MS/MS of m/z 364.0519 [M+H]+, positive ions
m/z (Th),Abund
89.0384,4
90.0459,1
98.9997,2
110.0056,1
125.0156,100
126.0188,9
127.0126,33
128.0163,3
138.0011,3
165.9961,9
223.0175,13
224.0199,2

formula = C16H14ClN3O3S
smiles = Cn1c(=O)c2cc(C(=O)NCc3ccccc3Cl)sc2n(C)c1=O
instrument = Bruker timsTOF Pro 2
collision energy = 40 eV
ccs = 183.8
